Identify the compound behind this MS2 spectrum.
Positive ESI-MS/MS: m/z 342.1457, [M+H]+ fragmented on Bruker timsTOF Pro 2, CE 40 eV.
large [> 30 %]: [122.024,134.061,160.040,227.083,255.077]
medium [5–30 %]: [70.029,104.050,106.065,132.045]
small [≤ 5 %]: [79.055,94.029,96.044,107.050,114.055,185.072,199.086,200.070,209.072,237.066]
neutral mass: 341.1376
precursor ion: C18H20N3O4+
neutral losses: C4H9NO (morpholine) to 255.077
formula: C18H19N3O4
rdbe: 11
smiles: Cc1c(NC(=O)c2ccc(O)nc2)cccc1C(=O)N1CCOCC1
name: 6-hydroxy-N-[2-methyl-3-(morpholine-4-carbonyl)phenyl]pyridine-3-carboxamide
